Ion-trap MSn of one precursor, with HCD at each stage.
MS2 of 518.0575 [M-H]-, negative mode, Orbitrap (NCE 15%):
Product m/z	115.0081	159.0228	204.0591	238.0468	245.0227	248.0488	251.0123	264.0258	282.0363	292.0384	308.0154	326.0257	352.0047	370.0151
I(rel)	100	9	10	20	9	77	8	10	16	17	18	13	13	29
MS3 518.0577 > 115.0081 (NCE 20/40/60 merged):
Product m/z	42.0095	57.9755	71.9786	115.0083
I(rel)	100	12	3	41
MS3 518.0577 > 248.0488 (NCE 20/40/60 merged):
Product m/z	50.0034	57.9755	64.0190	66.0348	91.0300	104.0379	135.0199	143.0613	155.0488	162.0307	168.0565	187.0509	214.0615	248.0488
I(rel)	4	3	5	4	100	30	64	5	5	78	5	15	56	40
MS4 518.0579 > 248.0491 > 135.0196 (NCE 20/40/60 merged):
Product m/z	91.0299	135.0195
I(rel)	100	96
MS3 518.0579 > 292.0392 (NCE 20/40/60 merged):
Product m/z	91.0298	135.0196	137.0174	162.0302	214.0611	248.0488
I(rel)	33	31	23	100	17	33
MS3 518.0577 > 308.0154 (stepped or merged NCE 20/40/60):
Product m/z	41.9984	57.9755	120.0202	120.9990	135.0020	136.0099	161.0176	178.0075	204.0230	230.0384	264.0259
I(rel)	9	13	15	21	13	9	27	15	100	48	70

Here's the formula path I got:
C16H20N7O7S3- -(C14H17N3O7S2)-> C2H3N4S-
1. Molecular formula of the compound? C16H21N7O7S3
2. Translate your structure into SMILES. COC1(NC(=O)CSCC(N)C(=O)O)C(=O)N2C(C(=O)O)=C(CSc3nnnn3C)CSC21
3. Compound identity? Cefminox
